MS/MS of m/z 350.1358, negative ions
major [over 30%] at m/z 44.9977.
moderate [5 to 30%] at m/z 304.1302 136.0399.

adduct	[M+HCOO]-
neutral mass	305.1376
formula	C15H19N3O4
fragments	304.1302 C15H18N3O4-; 136.0399 C7H6NO2-
smiles	c1cc(OCC(=O)NC2C(=O)NCCC2C)ccc1C(N)=O
instrument	Orbitrap ID-X
collision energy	NCE 15
